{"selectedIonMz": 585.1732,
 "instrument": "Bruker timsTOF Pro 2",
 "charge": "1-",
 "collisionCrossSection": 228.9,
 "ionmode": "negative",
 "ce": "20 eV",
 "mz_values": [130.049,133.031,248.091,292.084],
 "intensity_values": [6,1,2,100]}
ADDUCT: [2M-H]-
NEUTRAL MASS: 293.0899
FRAGMENTS: 292.084 C14H14NO6-, 130.049 C5H8NO3-
FORMULA: C14H15NO6
SMILES: O=C(O)C1COCCN1C(=O)Cc1ccc2c(c1)OCO2
